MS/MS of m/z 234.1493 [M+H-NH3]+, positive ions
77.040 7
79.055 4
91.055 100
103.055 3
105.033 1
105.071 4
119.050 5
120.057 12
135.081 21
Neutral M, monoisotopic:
250.1681
Elemental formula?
C14H22N2O2
Molecular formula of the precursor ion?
C14H20NO2+
Write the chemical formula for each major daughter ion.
135.081 C9H11O+, 120.057 C8H8O+, 119.050 C8H7O+, 91.055 C7H7+, 77.040 C6H5+
double_bond_equivalents:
5
Which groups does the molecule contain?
amide; methoxy; primary amine; benzene ring
Write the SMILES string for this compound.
COc1ccc(CN(C)C(=O)CCCN)cc1C
Which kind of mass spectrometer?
Bruker timsTOF Pro 2
Energy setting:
60 eV
